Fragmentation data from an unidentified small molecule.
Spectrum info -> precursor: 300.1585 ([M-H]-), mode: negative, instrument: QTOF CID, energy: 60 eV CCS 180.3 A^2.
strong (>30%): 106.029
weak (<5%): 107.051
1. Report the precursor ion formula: C14H18N7O-
2. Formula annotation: C14H19N7O
3. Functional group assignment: nitrile; urea; pyrazole
4. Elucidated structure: CC(NC(=O)Nc1nn(C(C)C)cc1C#N)c1cnn(C)c1
